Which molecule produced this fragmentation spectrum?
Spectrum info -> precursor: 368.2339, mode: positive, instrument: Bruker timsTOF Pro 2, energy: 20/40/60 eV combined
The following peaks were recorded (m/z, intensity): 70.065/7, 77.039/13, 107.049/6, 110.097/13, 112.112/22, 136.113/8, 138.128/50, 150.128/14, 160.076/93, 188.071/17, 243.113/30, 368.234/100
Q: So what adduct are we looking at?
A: [M+H]+
Q: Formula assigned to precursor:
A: C22H30N3O2+
Q: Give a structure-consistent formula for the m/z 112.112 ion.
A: C7H14N+
Q: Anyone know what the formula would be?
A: C22H29N3O2
Q: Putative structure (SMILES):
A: COc1ccc(-c2cc(CN3CCC4C(CCCN4C4CC4)C3)on2)cc1
